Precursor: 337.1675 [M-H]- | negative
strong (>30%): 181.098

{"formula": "C19H22N4O2", "precursor_ion": "C19H21N4O2-", "groups": "ester, benzene ring, imidazole, pyrazole", "smiles": "Cc1nn(C)c(C)c1CCC(=O)OCc1ccc(-c2c[nH]cn2)cc1", "instrument": "Bruker timsTOF Pro 2", "collision_energy": "20/40/60 eV combined", "ccs": "179.8"}
